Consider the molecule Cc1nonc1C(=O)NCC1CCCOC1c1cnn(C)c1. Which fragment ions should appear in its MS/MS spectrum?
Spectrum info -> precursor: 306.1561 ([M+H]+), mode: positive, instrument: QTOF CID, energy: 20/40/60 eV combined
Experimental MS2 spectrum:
79.055;8  83.061;11  94.066;7  95.061;39  97.066;100  108.081;9  111.020;10  135.092;52  161.107;11  167.118;34  179.119;68  306.157;13
CCS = 174.7
